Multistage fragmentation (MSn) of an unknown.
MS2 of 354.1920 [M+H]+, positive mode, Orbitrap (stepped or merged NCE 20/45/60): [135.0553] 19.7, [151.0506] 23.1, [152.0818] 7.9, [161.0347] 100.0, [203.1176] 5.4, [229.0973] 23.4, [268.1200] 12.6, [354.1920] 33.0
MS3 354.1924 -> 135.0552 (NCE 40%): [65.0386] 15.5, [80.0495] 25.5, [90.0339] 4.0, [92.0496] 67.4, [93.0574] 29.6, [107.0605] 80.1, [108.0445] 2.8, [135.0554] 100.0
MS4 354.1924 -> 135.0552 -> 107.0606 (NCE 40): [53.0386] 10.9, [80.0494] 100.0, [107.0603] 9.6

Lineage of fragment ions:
C19H24N5O2+ -(C12H17N3O)-> C7H7N2O+ -(CO)-> C6H7N2+
Formula: C19H23N5O2
Smiles: CC(C)c1cc(NC(=O)c2ccc3c(c2)[nH]c(=O)n3C2CCCC2)n[nH]1
